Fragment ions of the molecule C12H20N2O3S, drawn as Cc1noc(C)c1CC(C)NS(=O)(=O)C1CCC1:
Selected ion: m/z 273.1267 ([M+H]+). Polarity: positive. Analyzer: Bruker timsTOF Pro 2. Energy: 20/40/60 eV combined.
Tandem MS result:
strong (>30%): 138.092 [C8H12NO+] 209.165 273.127 [C12H21N2O3S+]
medium (5-30%): 80.050 [C5H6N+] 81.058 [C5H7N+] 82.065 [C5H8N+] 95.073 [C6H9N+] 96.081 [C6H10N+] 155.119 [C8H15N2O+]
weak (<5%): 68.050 [C4H6N+] 79.055 94.066 [C6H8N+] 110.061 [C6H8NO+] 166.123
